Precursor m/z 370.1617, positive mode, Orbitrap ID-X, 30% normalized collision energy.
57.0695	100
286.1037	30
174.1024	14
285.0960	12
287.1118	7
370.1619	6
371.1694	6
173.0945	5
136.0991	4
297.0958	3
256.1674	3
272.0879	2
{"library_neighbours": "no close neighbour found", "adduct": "[M]+", "candidate_formulas": "C14H31ClN4OS2 (-1.4 ppm), C17H21F3N4O2 (+1.6 ppm), C16H32Cl2N2OS (+2.7 ppm), C14H25ClF6N2 (+3.2 ppm); 40 CHNOPSFCl formulas within 5 ppm", "formula": "C17H21F3N4O2", "fragments": "297.0958 C13H12F3N4O+, 287.1118 C12H14F3N4O+, 285.0960 C12H12F3N4O+, 174.1024 C10H12N3+, 173.0945 C10H11N3+, 136.0991 C8H12N2+, 57.0695 C4H9+", "smiles": "CC(C)(C)C(=O)Nc1ccc(N(C)C)cc1Cc1nnc(C(F)(F)F)o1"}
